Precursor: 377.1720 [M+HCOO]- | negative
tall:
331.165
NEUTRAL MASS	332.1736
FORMULA	C18H24N2O4
FRAGMENTS	331.165 C18H23N2O4-
SMILES	COC(=O)c1ccc(NC(=O)CNC(=O)C2CCCCC2)c(C)c1
INSTRUMENT	Orbitrap ID-X
COLLISION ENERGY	NCE 15
